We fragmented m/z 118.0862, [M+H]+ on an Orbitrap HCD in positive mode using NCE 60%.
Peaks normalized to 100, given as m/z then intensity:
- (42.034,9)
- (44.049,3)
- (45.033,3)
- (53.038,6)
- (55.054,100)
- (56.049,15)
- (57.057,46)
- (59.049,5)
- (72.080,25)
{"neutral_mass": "117.0790", "precursor_ion": "C5H12NO2+", "formula": "C5H11NO2", "class": "Organic acids and derivatives > Carboxylic acids and derivatives > Amino acids, peptides, and analogues", "groups": "carboxylic acid, primary amine", "smiles": "CC(C)C(N)C(=O)O", "name": "L-valine", "reported_from": "Caenorhabditis elegans, Pisum sativum and 25 more"}
